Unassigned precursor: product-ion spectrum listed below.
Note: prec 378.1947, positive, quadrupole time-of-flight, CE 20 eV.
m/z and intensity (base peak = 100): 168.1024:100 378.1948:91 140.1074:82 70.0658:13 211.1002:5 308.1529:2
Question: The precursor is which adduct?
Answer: [M+H]+
Question: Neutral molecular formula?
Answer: C20H28ClN3O2
Question: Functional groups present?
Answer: amide, tertiary amine, benzene ring, piperazine, pyrrolidine, aryl chloride
Question: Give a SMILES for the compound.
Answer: CC(C)C(=O)N1CCCC1C(=O)N1CCN(Cc2ccccc2Cl)CC1
Question: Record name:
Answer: 1-(2-{4-[(2-chlorophenyl)methyl]piperazine-1-carbonyl}pyrrolidin-1-yl)-2-methylpropan-1-one
